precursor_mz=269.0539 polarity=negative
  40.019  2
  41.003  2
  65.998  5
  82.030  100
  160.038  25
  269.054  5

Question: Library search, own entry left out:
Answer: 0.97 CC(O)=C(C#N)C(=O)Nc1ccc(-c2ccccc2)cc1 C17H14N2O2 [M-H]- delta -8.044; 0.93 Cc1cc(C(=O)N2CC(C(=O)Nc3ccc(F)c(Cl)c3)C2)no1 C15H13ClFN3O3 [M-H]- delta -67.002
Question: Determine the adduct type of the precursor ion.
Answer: [M-H]-
Question: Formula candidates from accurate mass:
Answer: C7H10ClF3N6 (+1.6 ppm), C12H9F3N2O2 (-1.6 ppm), C7H15FN4O2S2 (-3.2 ppm); 16 CHNOPSFCl formulas within 5 ppm
Question: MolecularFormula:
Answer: C12H9F3N2O2
Question: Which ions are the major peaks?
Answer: 160.038 C7H5F3N-, 82.030 C4H4NO-, 65.998 C3NO-
Question: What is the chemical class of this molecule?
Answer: Anilides
Question: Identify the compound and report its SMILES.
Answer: Cc1oncc1C(=O)Nc1ccc(C(F)(F)F)cc1
Question: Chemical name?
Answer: leflunomide
Question: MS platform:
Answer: Orbitrap ID-X
Question: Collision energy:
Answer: 30% (normalized)
